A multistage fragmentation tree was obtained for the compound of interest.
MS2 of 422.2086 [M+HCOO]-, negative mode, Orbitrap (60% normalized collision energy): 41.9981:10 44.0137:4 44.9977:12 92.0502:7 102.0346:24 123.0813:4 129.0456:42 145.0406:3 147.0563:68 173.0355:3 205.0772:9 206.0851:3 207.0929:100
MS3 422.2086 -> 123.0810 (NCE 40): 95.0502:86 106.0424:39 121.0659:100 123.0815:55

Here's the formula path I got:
C24H28N3O4- -(C16H17N3O3)-> C8H11O-
Q: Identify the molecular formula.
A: C23H27N3O2
Q: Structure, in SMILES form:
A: O=C(NC1CCCCCC1CO)C(c1ccccc1)n1cnc2ccccc21
